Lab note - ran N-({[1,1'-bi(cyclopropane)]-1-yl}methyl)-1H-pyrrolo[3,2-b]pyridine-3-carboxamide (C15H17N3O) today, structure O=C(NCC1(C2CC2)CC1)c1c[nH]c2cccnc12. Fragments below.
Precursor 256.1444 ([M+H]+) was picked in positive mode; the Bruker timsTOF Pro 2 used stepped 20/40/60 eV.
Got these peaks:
m/z	相対強度	帰属
145.040	100	C8H5N2O+
117.045	25	C7H5N2+
112.113	24	C7H14N+
256.145	10	C15H18N3O+
90.034	9	C6H4N+
162.067	7	C8H8N3O+
95.086	5	C7H11+
238.134	4	C15H16N3+
144.056	4	C8H6N3+
67.054	2	C5H7+
Collision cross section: 159.0
